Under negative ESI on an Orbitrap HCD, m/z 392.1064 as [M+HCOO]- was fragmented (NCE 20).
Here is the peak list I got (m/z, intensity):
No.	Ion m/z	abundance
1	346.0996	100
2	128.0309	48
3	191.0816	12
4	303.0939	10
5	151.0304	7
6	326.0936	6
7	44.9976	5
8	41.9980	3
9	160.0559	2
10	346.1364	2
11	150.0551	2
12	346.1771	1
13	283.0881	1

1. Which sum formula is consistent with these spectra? C17H15F2N3O3
2. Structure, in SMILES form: Cc1noc(C)c1-c1ccc(CNC(=O)Nc2c(F)cccc2F)o1
